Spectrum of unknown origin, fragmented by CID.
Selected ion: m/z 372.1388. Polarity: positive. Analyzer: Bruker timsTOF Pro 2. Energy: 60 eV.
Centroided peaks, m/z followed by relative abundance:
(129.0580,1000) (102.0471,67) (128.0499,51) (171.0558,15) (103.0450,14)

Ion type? [M+H]+
Identify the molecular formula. C19H21N3O3S
Report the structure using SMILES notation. Cc1c(C2CCCCC2)noc1NS(=O)(=O)c1cccc2cnccc12
Identified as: N-(3-cyclohexyl-4-methyl-1,2-oxazol-5-yl)isoquinoline-5-sulfonamide
